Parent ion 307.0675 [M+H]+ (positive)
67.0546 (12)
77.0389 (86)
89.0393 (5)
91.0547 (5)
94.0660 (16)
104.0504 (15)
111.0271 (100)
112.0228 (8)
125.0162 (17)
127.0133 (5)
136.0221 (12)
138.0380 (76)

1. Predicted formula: C15H15ClN2OS
2. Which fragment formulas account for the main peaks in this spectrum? 138.0380 C7H8NS+, 125.0162 C5H5N2S+, 111.0271 C6H7S+, 104.0504 C7H6N+, 77.0389 C6H5+
3. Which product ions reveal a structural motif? 77.0389 = phenyl
4. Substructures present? amide, benzene ring, thiazole, aryl chloride
5. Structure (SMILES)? Cc1cc(Cl)cc(C(=O)NC2CCc3ncsc3C2)c1
6. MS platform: Bruker timsTOF Pro 2
7. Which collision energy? 60 eV
8. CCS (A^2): 177.6
